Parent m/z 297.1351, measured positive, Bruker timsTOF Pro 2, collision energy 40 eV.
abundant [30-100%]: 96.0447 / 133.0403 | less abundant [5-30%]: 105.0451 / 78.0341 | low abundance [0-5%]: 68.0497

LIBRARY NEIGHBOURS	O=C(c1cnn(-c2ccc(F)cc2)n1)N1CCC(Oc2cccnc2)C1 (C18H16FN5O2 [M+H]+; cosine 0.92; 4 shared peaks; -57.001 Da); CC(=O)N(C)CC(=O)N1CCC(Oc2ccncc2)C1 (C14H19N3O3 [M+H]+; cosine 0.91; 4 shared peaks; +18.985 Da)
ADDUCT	[M+H]+
NEUTRAL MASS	296.1273
CANDIDATE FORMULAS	C16H16N4O2 (+1.7 ppm), C16H24OS2 (+3.3 ppm), C8H20N6O4S (+3.9 ppm), C11H22FN2O4P (-7.8 ppm); 29 CHNOPSFCl formulas within 10 ppm
FORMULA	C16H16N4O2
NAME	1-methyl-5-[3-(pyridin-3-yloxy)pyrrolidine-1-carbonyl]-1H-pyrrole-3-carbonitrile
SMILES	Cn1cc(C#N)cc1C(=O)N1CCC(Oc2cccnc2)C1
